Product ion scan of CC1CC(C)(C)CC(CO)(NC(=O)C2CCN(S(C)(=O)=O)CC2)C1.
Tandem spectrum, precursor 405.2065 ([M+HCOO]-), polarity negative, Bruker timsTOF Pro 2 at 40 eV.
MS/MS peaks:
359.203 100 C17H31N2O4S-
93.998 99 CH4NO2S-
281.223 44 C16H29N2O2-
188.038 13 C7H10NO3S-
205.065 12 C7H13N2O3S-
78.987 10 CH3O2S-
78.974 5 HNO2S-
264.196 4 C16H26NO2-
CCS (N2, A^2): 195.8
